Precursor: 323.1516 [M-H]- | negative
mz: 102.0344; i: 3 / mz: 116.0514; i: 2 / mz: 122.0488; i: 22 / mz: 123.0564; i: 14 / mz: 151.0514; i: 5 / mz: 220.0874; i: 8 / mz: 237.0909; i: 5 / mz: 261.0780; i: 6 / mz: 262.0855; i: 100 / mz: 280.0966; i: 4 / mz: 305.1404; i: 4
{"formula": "C18H20N4O2", "fragments": "220.0874 C14H10N3-; 123.0564 C6H7N2O-; 122.0488 C6H6N2O-", "smiles": "CCCN(Cc1ccc(C#N)cc1)C(=O)c1nc(C)c(C)[nH]c1=O", "instrument": "Bruker timsTOF Pro 2", "collision_energy": "40 eV", "ccs": "184.2"}
